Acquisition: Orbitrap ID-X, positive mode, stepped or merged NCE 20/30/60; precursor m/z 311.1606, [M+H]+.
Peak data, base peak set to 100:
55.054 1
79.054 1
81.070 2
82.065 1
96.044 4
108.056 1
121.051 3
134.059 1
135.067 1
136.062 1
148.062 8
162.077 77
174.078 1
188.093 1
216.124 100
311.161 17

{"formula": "C16H18N6O", "smiles": "c1cc(OCC2CCCN(c3ccc4nncn4n3)C2)ccn1"}
